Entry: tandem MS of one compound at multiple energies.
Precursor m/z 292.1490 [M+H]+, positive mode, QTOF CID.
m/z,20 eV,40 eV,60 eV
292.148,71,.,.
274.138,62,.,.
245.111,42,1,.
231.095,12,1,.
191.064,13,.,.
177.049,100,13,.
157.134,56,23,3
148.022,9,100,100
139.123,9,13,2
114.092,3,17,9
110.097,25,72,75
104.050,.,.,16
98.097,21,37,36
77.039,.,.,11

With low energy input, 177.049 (C9H9N2S+) is the prominent product ion; with high energy input, 148.022 (C8H6NS+) is.
Fragments	274.138 C15H20N3S+, 245.111 C14H17N2S+, 231.095 C13H15N2S+, 191.064 C10H11N2S+, 177.049 C9H9N2S+, 157.134 C8H17N2O+, 148.022 C8H6NS+, 139.123 C8H15N2+
Formula	C15H21N3OS
Smiles	C1(O)(CCN)CCN(Cc2nc3ccccc3s2)CC1
